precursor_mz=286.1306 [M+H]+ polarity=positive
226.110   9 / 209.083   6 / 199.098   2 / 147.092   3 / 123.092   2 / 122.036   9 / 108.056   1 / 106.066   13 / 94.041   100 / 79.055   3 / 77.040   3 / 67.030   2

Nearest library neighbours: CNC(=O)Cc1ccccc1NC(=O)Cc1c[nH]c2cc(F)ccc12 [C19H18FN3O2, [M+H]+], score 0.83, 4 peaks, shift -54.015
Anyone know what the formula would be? C14H15N5O2
Inferred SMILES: CC(=O)Nc1cccc(NC(=O)c2nccnc2N)c1C
Name: 3-amino-N-(3-acetamido-2-methylphenyl)pyrazine-2-carboxamide
Instrument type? Bruker timsTOF Pro 2
Energy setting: 40 eV
CCS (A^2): 158.8
